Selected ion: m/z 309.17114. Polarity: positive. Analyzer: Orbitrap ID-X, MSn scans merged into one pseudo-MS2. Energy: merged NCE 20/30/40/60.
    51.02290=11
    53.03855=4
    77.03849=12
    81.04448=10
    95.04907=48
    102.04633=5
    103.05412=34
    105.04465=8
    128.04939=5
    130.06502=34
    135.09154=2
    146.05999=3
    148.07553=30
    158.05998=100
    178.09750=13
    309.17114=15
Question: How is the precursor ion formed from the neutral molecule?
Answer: [M+H]+
Question: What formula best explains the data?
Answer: C18H20N4O
Question: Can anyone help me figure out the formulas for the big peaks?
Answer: 178.09750 C9H12N3O+; 158.05998 C10H8NO+; 130.06502 C9H8N+; 95.04907 C6H7O+; 77.03849 C6H5+
Question: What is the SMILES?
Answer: Cn1ccc2c(C(=O)N3CCCC(c4cn[nH]c4)C3)cccc21
